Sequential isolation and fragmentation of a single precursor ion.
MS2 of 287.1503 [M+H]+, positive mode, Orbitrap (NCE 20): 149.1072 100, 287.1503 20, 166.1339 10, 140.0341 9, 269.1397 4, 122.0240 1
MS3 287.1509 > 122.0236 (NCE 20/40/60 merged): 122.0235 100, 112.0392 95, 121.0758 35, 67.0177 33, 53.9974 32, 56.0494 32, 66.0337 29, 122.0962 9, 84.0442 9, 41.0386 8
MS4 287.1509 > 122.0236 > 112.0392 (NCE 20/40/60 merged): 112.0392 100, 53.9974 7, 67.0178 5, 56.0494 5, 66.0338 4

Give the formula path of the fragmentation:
C15H19N4O2+ -(C9H15N3)-> C6H4NO2+
FORMULA: C15H18N4O2
SMILES: Cn1nccc1C1CCCCN1C(=O)c1ccc[nH]c1=O
